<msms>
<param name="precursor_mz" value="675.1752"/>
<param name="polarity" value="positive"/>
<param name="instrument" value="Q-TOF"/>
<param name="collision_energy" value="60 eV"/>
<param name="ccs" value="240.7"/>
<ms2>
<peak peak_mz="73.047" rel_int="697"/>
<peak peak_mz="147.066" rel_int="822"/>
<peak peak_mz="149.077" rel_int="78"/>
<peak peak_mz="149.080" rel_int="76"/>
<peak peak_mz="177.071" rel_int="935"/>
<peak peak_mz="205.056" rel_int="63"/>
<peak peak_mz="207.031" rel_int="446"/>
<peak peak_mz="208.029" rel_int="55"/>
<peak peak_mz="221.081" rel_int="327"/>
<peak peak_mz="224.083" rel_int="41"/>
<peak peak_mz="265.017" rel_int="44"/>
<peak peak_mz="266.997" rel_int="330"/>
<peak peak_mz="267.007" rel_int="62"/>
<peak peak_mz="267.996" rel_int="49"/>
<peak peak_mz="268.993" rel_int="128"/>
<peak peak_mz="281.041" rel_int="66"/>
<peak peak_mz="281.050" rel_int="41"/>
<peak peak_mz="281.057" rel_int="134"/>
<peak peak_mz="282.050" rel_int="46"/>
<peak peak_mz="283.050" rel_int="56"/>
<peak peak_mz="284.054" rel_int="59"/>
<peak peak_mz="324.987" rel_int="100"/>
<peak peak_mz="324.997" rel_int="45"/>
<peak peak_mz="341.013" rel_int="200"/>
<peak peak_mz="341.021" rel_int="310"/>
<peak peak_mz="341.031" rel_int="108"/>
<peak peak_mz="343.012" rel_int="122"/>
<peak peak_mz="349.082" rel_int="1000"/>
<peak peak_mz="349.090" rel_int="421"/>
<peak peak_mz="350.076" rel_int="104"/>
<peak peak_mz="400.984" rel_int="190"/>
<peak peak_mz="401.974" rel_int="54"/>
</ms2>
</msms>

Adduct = [2M+Na]+
Formula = C15H11FN6O2
Smiles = Cn1ncc2c(=O)n(Cc3noc(-c4ccc(F)cc4)n3)cnc21
Name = 5-{[5-(4-fluorophenyl)-1,2,4-oxadiazol-3-yl]methyl}-1-methyl-1H,4H,5H-pyrazolo[3,4-d]pyrimidin-4-one
